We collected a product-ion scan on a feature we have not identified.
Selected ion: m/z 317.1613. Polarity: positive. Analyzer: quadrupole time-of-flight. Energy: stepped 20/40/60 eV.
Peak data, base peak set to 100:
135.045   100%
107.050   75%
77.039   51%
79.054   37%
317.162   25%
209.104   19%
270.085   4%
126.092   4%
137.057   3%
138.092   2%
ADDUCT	[M+H]+
NEUTRAL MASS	316.1535
PRECURSOR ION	C16H21N4O3+
FRAGMENTS	135.045 C8H7O2+; 107.050 C7H7O+; 77.039 C6H5+
FORMULA	C16H20N4O3
RDBE	9
GROUPS	amide, methoxy, pyrrolidine, furan
SMILES	COC1CN(C(=O)c2ccoc2C2CC2)CC1c1cn(C)nn1
NAME	4-[(3S,4S)-1-(2-cyclopropylfuran-3-carbonyl)-4-methoxypyrrolidin-3-yl]-1-methyl-1H-1,2,3-triazole
